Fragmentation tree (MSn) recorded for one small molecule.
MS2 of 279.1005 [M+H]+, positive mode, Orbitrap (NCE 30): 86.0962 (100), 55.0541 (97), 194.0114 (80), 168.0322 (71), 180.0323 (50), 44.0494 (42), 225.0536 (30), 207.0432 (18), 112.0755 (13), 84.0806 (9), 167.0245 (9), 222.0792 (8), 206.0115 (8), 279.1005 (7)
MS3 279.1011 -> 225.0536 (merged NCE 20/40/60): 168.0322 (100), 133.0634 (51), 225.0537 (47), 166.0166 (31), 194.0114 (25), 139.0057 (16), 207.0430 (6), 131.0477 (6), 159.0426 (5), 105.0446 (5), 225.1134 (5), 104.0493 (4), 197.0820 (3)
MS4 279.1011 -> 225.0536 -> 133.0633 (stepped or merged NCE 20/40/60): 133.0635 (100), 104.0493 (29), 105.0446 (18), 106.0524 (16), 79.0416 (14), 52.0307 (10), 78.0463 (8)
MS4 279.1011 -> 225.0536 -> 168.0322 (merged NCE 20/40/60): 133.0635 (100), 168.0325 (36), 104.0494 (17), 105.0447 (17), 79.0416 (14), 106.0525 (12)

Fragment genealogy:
C13H16ClN4O+ -(C4H6)-> C9H10ClN4O+ -(C2H3ClNO)-> C7H7N3+
C13H16ClN4O+ -(C4H6)-> C9H10ClN4O+ -(C2H3NO)-> C7H7ClN3+
From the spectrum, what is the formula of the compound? C13H15ClN4O. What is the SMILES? c1(NC(=O)N(C)CC2CC2)ccc(Cl)c2cn[nH]c12.
